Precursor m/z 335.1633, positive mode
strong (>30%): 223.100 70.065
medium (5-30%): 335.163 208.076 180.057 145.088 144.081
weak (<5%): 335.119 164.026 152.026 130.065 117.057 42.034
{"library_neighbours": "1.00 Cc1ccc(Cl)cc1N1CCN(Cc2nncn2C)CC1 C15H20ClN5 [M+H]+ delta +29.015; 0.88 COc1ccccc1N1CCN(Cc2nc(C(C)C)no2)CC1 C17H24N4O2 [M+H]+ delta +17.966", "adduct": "[M+H]+", "formula": "C17H23ClN4O", "smiles": "Cc1ccc(Cl)cc1N1CCN(Cc2nc(C(C)C)no2)CC1", "instrument": "Orbitrap ID-X", "collision_energy": "stepped or merged NCE 15/20/30/60"}
